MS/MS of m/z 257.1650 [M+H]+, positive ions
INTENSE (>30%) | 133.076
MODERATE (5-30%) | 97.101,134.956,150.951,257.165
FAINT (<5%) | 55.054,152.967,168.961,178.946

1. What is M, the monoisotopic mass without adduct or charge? 256.1576
2. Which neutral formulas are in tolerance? C8H22ClFN6 (-0.5 ppm), C16H20N2O (+0.6 ppm), C6H18F2N8O (+2.2 ppm), C13H21FN2O2 (-3.8 ppm)
3. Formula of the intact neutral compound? C16H20N2O
4. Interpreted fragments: 133.076 C8H9N2+, 97.101 C7H13+
5. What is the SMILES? O=C(CC1CCCCC1)Nc1cccc2[nH]ccc12
6. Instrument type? Orbitrap ID-X
7. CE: 30% (normalized)
